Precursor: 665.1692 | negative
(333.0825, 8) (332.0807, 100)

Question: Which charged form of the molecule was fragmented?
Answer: [2M-H]-
Question: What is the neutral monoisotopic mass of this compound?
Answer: 333.0880
Question: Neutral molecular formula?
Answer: C16H16ClN3O3
Question: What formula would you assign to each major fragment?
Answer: 332.0807 C16H15ClN3O3-
Question: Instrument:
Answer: Bruker timsTOF Pro 2
Question: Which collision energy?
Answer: 20 eV
Question: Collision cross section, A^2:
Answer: 253.8
